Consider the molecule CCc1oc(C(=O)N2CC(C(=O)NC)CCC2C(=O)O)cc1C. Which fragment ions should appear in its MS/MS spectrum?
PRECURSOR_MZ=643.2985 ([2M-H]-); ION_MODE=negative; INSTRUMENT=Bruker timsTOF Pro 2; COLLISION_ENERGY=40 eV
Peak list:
HIGH: [321.1456 [C16H21N2O5-]]
MID: [277.1561 [C15H21N2O3-]]
